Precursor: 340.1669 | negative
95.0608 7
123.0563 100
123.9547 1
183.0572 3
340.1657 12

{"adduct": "[M-H]-", "neutral_mass": "341.1739", "candidate_formulas": "C19H23N3O3 (+0.7 ppm), C16H27ClF3NO (+2.5 ppm), C16H24FN3O4 (-2.7 ppm), C14H29F2N3S2 (-8.6 ppm), C16H33Cl2NS (+9.1 ppm); 43 CHNOPSFCl formulas within 10 ppm", "formula": "C19H23N3O3", "rdbe": "10", "smiles": "Cc1n[nH]c(=O)c(C(=O)Nc2ccc(COC3CCCC3)cc2)c1C", "instrument": "Bruker timsTOF Pro 2", "collision_energy": "40 eV", "ccs": "194.8"}
